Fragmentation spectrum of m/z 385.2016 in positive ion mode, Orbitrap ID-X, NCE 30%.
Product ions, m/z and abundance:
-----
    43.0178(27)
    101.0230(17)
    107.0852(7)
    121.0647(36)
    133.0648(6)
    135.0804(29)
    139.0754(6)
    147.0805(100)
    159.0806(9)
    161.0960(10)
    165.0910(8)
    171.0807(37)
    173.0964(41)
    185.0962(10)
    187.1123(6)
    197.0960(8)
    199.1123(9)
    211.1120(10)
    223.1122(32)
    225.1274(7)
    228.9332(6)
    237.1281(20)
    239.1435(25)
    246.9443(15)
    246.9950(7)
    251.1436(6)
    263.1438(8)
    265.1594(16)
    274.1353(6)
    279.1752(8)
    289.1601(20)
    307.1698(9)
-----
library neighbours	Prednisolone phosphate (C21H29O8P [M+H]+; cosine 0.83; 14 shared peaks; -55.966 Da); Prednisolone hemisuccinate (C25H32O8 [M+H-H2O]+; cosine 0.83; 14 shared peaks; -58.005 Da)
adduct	[M+H-H2O]+
candidate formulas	C19H27ClN8 (+0.4 ppm), C18H33F3O4S (-0.7 ppm), C20H31FO7 (-1.2 ppm), C23H30O6 (+1.6 ppm), C15H33F2N4O2PS (+4.7 ppm); 50 CHNOPSFCl formulas within 5 ppm
formula	C23H30O6
fragments	173.0964 C12H13O+; 171.0807 C12H11O+; 147.0805 C10H11O+
class	Lipids and lipid-like molecules > Steroids and steroid derivatives > Pregnane steroids
smiles	O=C(C)OCC(=O)C1(O)CCC2C3CCC4=CC(=O)C=CC4(C)C3C(O)CC21C
name	prednisolone acetate
reported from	Rehmannia glutinosa
